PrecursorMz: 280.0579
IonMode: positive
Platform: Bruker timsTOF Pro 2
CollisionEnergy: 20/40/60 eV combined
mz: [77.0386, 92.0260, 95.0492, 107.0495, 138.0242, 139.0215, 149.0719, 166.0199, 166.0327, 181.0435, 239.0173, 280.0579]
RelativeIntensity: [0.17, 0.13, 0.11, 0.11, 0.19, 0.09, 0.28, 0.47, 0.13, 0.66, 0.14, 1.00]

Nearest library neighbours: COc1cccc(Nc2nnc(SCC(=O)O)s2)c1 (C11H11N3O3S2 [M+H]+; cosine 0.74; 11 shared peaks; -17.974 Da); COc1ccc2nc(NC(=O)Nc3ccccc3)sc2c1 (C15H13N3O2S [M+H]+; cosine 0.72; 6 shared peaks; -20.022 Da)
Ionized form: [M+H]+
Possible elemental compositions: C12H13N3OS2 (+2.2 ppm), C17H10FNS (-4.2 ppm), C8H13N3O6S (-6.7 ppm); 47 CHNOPSFCl formulas within 10 ppm
State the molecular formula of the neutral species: C12H13N3OS2
What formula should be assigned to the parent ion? C12H14N3OS2+
How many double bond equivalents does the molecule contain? 8
What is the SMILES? C=CCSc1nnc(Nc2cccc(OC)c2)s1
Which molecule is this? N-(3-methoxyphenyl)-5-(prop-2-en-1-ylsulfanyl)-1,3,4-thiadiazol-2-amine
